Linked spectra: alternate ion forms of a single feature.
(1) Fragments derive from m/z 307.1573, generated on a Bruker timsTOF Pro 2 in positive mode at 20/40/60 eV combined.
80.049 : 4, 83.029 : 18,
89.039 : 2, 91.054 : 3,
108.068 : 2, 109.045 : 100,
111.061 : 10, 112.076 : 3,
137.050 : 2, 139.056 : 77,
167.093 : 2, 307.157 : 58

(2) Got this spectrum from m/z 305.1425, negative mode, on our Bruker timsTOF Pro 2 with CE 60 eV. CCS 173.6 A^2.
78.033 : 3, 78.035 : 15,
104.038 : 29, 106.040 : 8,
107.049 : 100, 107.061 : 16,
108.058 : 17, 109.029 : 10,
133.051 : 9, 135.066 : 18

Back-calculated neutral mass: 306.1500 from 307.1573 as [M+H]+; 306.1498 from 305.1425 as [M-H]-.
{"formula": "C15H19FN4O2", "fragments": "from the [M+H]+ precursor, 139.056 C8H8FO+; 111.061 C7H8F+; 109.045 C7H6F+; 83.029 C5H4F+; 80.049 C5H6N+", "smiles": "COc1ccc(F)cc1CN1CC(OC)C(c2c[nH]nn2)C1"}
